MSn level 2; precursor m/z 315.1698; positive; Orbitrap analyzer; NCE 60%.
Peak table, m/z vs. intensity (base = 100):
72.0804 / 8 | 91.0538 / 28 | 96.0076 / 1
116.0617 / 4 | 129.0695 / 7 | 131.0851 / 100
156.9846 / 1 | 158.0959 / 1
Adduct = [M+H]+
Diagnostic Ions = 91.0538 = benzyl/tropylium
Formula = C18H22N2O3
Groups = carboxylic acid, tertiary amine, benzene ring
Smiles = OC(=O)c1coc(CN(CCC)C2CCc3ccccc3C2)n1
Name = 2-{[propyl(1,2,3,4-tetrahydronaphthalen-2-yl)amino]methyl}-1,3-oxazole-4-carboxylic acid
